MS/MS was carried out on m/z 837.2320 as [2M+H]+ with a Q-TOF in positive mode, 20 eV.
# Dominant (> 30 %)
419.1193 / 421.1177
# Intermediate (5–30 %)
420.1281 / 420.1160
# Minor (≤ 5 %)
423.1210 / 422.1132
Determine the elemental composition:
C21H23ClN2O3S
